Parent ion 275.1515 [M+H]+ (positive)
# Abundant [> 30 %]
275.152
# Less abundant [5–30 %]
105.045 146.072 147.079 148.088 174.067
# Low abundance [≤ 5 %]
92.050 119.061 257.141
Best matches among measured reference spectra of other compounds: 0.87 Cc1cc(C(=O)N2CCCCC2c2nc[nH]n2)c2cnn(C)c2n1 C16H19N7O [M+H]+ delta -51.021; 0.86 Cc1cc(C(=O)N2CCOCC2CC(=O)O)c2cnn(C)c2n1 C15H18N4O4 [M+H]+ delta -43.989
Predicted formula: C14H18N4O2
Which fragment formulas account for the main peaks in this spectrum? 257.141 C14H17N4O+; 174.067 C9H8N3O+; 148.088 C8H10N3+; 146.072 C8H8N3+
Propose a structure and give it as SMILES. Cc1cc(C(=O)N2CCC(C)(O)C2)c2cnn(C)c2n1
MS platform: Bruker timsTOF Pro 2
Energy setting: stepped 20/40/60 eV
